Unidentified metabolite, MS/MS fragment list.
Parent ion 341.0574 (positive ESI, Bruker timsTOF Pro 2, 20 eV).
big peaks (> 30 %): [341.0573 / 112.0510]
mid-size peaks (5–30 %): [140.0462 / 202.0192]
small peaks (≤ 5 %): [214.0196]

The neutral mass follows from [M+H]+ as 341.0574 - 1.0073 = 340.0501 Da.
Mass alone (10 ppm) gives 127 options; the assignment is C14H14Cl2N4O2, error +2.2 ppm, RDBE 9.
Explained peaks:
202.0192 C9H10Cl2N+, loss of C5H5N3O2
140.0462 C5H6N3O2+, loss of C9H9Cl2N
112.0510 C4H6N3O+, loss of C10H9Cl2NO
Identified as Cn1cnn(CC(=O)N2CCc3c(Cl)cc(Cl)cc3C2)c1=O (molecular formula C14H14Cl2N4O2).
